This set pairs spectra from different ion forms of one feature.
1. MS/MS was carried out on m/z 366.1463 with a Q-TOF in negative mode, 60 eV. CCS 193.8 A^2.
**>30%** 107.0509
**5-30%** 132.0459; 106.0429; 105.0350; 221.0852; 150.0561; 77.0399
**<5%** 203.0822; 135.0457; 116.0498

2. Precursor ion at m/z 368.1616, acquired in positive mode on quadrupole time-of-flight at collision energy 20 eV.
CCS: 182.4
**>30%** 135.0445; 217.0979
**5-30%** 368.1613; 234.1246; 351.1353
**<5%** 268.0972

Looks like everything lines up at 367.1536 from 366.1463 as [M-H]-, 367.1543 from 368.1616 as [M+H]+ neutral.
1. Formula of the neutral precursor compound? C20H21N3O4
2. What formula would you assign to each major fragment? from the [M+H]+ precursor, 351.1353 C20H19N2O4+; 234.1246 C12H16N3O2+; 217.0979 C12H13N2O2+; 135.0445 C8H7O2+
3. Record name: 2-hydroxy-5-methyl-N-{[4-(3-oxopiperazine-1-carbonyl)phenyl]methyl}benzamide
4. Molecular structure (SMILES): Cc1ccc(O)c(C(=O)NCc2ccc(C(=O)N3CCNC(=O)C3)cc2)c1
